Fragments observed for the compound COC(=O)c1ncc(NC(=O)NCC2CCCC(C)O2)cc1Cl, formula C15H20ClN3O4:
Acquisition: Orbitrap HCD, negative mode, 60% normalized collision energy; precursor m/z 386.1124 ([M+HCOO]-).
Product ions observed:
HIGH (over 30%) at m/z 185.0117 [C7H6ClN2O2-].
MID (5 to 30%) at m/z 90.0218 [C5H2N2-] 125.9985 [C5H3ClN2-] 141.9934 [C5H3ClN2O-] 149.0350 [C7H5N2O2-] 169.9883 [C6H3ClN2O2-].
LOW (up to 5%) at m/z 44.9977 [CHO2-] 89.0140 [C5HN2-] 91.0296 [C5H3N2-] 106.0168 122.0243 [C6H4NO2-] 126.9951.
